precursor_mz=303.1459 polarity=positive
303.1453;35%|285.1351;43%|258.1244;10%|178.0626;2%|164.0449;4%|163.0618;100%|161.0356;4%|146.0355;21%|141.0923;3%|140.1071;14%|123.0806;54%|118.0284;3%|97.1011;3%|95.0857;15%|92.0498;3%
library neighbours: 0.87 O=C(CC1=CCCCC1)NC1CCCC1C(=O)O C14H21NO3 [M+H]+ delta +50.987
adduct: [M+H]+
formula: C15H18N4O3
fragments: 285.1351 C15H17N4O2+, 163.0618 C7H7N4O+, 123.0806 C8H11O+
neutral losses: H2O (water) to 285.1351
smiles: CC1(NC(=O)c2ccc3[nH]nnc3c2)CCCCC1C(=O)O
instrument: Bruker timsTOF Pro 2
collision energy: 20 eV
ccs: 172.3
